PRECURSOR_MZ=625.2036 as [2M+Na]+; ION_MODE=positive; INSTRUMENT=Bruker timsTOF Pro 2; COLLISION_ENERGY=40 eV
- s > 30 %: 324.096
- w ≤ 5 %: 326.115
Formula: C15H15N3O4
Fragments: 324.096 C15H15N3NaO4+
